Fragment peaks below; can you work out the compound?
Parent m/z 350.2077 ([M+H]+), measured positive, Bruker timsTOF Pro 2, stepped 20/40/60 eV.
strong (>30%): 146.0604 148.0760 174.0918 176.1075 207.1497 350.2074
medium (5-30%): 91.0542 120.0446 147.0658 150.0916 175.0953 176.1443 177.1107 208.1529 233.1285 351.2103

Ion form [M+H]+; neutral M computed as 350.2077 - 1.0073 = 349.2004.
Formula: C18H27N3O4, +0.8 ppm, RDBE 7 (one of 28 candidates at 10 ppm).
Explained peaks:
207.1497 C12H19N2O+, loss of C6H9NO3
176.1075 C11H14NO+, loss of C7H14N2O3
174.0918 C11H12NO+, loss of C7H16N2O3
148.0760 C9H10NO+, loss of C9H18N2O3
146.0604 C9H8NO+, loss of C9H20N2O3
Rough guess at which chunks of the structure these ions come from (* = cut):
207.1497 *N(C)CC1CN(CC)c2ccccc2O1
176.1075 *CC1CN(CC)c2ccccc2O1
174.0918 *CC1CN(CC)c2ccccc2O1
So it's CCN1CC(CN(C)C(=O)NCC2COCCO2)Oc2ccccc21, which fits C18H27N3O4.
